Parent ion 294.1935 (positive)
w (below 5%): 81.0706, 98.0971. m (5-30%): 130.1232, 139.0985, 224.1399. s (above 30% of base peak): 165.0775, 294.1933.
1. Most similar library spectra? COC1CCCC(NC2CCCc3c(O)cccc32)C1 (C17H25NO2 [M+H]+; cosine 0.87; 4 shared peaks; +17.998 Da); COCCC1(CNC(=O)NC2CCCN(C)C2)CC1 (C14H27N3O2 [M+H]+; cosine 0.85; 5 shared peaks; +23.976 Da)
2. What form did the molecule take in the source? [M+H]+
3. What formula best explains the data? C14H23N5O2
4. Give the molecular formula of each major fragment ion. 165.0775 C7H9N4O+, 139.0985 C6H11N4+, 130.1232 C7H16NO+, 98.0971 C6H12N+, 81.0706 C6H9+
5. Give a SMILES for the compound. C(NC(=O)Nc1cnc(N(C)C)nc1)C1(COC)CCC1
6. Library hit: 1-[2-(dimethylamino)pyrimidin-5-yl]-3-{[1-(methoxymethyl)cyclobutyl]methyl}urea
7. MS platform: Bruker timsTOF Pro 2
8. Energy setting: 20 eV
9. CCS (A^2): 177.0
